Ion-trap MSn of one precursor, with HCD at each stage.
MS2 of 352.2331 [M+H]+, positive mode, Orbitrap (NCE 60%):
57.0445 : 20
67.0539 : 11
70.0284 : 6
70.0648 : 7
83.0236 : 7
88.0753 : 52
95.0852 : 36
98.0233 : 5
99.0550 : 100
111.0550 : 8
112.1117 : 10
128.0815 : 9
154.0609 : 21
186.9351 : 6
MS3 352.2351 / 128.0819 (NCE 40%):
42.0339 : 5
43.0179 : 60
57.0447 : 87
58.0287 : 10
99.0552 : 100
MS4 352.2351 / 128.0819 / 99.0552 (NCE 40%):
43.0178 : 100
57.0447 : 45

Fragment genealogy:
C17H30N5O3+, minus C12H20N2O2 gives C5H10N3O+, minus CH3N gives C4H7N2O+
Write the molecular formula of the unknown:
C17H29N5O3
Connectivity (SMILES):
Cc1noc(CCNC(=O)NCC2(N3CCOCC3)CCCCC2)n1
